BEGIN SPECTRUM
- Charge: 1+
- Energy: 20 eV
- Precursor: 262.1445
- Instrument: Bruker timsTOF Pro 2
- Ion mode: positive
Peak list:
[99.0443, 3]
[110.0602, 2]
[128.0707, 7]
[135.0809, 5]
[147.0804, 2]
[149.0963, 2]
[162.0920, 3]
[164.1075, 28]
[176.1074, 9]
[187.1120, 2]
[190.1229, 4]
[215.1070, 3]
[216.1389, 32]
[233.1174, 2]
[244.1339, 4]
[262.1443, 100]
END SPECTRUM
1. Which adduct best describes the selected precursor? [M+H]+
2. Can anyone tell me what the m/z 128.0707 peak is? C6H10NO2+
3. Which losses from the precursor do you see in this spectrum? CH2O2 (formic acid (or H2O + CO)) to 216.1389
4. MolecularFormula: C15H19NO3
5. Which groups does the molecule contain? carboxylic acid; methoxy; tertiary amine; benzene ring
6. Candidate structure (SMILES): COc1cccc2c1CCN(C(C(=O)O)C1CC1)C2
